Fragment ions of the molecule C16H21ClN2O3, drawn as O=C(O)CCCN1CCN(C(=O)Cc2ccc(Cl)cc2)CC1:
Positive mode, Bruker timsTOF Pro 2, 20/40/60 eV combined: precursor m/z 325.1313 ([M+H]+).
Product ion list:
325.1309 (rel. int. 1.00) = C16H22ClN2O3+, 173.1286 (rel. int. 0.35) = C8H17N2O2+, 155.1178 (rel. int. 0.23) = C8H15N2O+, 125.0153 (rel. int. 0.76) = C7H6Cl+,
112.0761 (rel. int. 0.31) = C6H10NO+, 87.0438 (rel. int. 0.20) = C4H7O2+
Ion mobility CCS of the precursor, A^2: 175.7
